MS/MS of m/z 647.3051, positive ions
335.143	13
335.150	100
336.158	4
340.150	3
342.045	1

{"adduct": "[2M+Na]+", "neutral_mass": "312.1586", "formula": "C17H20N4O2", "instrument": "Bruker timsTOF Pro 2", "collision_energy": "stepped 20/40/60 eV"}
